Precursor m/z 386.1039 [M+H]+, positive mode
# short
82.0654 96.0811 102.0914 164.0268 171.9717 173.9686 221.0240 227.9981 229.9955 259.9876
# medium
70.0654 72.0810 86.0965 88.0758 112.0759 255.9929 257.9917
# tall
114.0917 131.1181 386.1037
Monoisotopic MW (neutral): 385.0960. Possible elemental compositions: C12H17F6NO6 (+1.6 ppm), C17H21Cl2N3O3 (+1.6 ppm), C10H18Cl2FN9O2 (+5.6 ppm); 145 CHNOPSFCl formulas within 10 ppm. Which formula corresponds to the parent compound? C17H21Cl2N3O3. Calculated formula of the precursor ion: C17H22Cl2N3O3+. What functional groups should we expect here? amide; lactam; tertiary amine; benzene ring; morpholine; aryl chloride. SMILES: CN1CCOC(CNC(=O)C2CCN(c3ccc(Cl)c(Cl)c3)C2=O)C1. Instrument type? Bruker timsTOF Pro 2. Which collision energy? 20/40/60 eV combined. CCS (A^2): 187.4.
